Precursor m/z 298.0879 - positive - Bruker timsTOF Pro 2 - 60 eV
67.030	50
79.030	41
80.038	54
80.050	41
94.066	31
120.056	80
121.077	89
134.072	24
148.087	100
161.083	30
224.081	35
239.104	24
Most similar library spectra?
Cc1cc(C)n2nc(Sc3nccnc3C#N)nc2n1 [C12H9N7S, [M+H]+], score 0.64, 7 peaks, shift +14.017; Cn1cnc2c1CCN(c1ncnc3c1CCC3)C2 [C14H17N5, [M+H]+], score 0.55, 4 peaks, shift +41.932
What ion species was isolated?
[M+H]+
Elemental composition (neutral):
C13H11N7S
Note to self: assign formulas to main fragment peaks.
161.083 C8H9N4+, 80.038 C4H4N2+, 79.030 C4H3N2+
Inferred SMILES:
Cc1nc2nc(Sc3nccnc3C#N)nn2c(C)c1C
